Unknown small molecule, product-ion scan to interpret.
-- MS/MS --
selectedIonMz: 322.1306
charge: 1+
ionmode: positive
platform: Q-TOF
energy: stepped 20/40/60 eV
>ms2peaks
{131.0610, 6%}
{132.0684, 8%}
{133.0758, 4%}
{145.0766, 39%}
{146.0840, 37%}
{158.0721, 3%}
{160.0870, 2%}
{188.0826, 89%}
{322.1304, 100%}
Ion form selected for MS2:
[M+H]+
Neutral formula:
C17H15N5O2
Key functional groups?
nitrile; pyridine; imidazole; pyrimidine
Propose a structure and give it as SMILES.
Cc1nc2ccccn2c1Cn1c(=O)c(C#N)cn(C2CC2)c1=O
